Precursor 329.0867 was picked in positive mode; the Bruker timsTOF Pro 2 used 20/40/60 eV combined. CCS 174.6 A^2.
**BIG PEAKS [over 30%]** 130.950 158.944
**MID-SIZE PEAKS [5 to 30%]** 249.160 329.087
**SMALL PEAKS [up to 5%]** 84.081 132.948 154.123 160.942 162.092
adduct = [M+H]+
neutral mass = 328.0786
formula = C14H21BrN2O2
fragments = 249.160 C14H21N2O2+; 158.944 C5H4BrO+; 154.123 C9H16NO+; 130.950 C4H4Br+
diagnostic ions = 84.081 = tetrahydropyridinium (piperidine type)
groups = amide, tertiary amine, piperidine, furan, aryl bromide
smiles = CC(C)C(=O)NC1CCCN(Cc2ccc(Br)o2)C1
name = N-{1-[(5-bromofuran-2-yl)methyl]piperidin-3-yl}-2-methylpropanamide
